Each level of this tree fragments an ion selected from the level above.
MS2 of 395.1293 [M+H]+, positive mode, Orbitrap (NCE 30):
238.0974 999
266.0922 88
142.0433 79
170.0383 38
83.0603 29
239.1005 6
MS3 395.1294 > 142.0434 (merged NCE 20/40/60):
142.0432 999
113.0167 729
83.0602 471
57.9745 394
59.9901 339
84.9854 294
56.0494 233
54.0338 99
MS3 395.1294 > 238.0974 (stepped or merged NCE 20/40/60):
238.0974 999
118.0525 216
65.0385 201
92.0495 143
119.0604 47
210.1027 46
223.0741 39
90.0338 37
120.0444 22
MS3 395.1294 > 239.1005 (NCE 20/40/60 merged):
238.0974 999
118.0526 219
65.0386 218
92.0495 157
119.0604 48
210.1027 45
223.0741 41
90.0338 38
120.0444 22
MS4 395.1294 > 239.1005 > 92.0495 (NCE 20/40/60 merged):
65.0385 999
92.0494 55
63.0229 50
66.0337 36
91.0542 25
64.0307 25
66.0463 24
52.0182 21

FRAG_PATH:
C19H19N6O2S+ -(C14H11N3O2)-> C5H8N3S+
C19H19N6O2S+ -(C5H7N3OS)-> C14H12N3O+
Neutral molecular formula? C19H18N6O2S. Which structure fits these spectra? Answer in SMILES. CCc1nnc(NC(=O)COc2ccc(C)cc2-n2nc3ccccc3n2)s1.
